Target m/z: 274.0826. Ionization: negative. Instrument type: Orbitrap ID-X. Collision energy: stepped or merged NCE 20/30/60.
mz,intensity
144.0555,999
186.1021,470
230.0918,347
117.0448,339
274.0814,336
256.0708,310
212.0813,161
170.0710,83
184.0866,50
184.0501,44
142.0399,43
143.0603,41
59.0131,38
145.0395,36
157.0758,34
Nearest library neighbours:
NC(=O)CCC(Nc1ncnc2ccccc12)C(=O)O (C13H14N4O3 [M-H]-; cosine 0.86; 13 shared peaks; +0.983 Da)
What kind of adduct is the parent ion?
[M-H]-
Monoisotopic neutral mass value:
275.0906
Formulas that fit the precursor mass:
C9H17F3NO3P (+0.2 ppm), C8H13F4N3O3 (+2.1 ppm), C14H14FN3S (+2.3 ppm), C13H13N3O4 (-2.7 ppm), C13H19ClFNS (-4.4 ppm); 11 CHNOPSFCl formulas within 5 ppm
Neutral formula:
C13H13N3O4
Key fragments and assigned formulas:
256.0708 C13H10N3O3-; 230.0918 C12H12N3O2-; 212.0813 C12H10N3O-; 186.1021 C11H12N3-; 184.0866 C11H10N3-; 184.0501 C10H6N3O-; 170.0710 C10H8N3-; 144.0555 C8H6N3-
Identify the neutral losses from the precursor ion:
H2O (water) to 256.0708; CO2 (carbon dioxide) to 230.0918
Signature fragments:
59.0131 = acetate or sugar cross-ring ion
Rings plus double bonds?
9
Suggested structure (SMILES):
O=C(O)CCC(Nc1ncnc2ccccc12)C(=O)O
